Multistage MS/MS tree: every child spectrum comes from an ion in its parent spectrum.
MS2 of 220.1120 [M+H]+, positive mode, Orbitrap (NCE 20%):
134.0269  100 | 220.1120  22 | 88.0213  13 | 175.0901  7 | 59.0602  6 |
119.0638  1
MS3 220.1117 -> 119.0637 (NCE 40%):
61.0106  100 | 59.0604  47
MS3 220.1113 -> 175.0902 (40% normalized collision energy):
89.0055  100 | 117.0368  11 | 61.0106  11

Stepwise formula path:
C8H18N3O2S+ -(C4H7NO2)-> C4H11N2S+
C8H18N3O2S+ -(CH3NO)-> C7H15N2OS+
- Suggest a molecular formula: C8H17N3O2S
- Chemical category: Organic acids and derivatives > Carboxylic acids and derivatives
- Which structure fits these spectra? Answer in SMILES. CC(N)=NCCSCCC(N)C(=O)O
